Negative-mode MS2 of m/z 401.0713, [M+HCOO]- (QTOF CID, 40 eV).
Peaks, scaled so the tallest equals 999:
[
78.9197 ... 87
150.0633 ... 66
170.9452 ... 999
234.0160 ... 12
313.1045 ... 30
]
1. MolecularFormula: C15H21BrN2O3
2. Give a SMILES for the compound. O=C(NCC(O)COc1ccccc1Br)C1CCNCC1
3. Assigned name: N-[3-(2-bromophenoxy)-2-hydroxypropyl]piperidine-4-carboxamide
